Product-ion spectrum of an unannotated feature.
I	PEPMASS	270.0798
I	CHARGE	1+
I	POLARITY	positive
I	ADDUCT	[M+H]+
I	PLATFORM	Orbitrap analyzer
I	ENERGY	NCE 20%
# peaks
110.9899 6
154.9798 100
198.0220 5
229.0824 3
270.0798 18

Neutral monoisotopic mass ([M+H]+): 270.0798 - 1.0073 = 269.0725 Da
Searched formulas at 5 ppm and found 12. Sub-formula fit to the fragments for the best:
C10H9F2N5O2 +0.3 ppm, 5%
C12H15NO4S +1.3 ppm, 98%
C10H17F2NOS2 +2.1 ppm, 93%
C13H8FN5O +4.6 ppm, 5%
With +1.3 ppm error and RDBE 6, C12H15NO4S fits the fragments better than the alternatives.
Fragment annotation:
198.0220 C8H8NO3S+, loss of C4H8O
154.9798 C6H3O3S+, loss of C6H13NO
110.9899 C5H3OS+, loss of C7H13NO3
Our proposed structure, CCC1COCCN1C(=O)c1ccc(C(=O)O)s1, matches the formula C12H15NO4S.
Note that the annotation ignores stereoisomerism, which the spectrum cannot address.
